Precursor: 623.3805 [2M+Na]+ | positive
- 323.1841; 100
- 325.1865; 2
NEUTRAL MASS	300.1950
FORMULA	C17H24N4O
FRAGMENTS	323.1841 C17H24N4NaO+
INSTRUMENT	Bruker timsTOF Pro 2
COLLISION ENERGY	stepped 20/40/60 eV
CCS	250.3
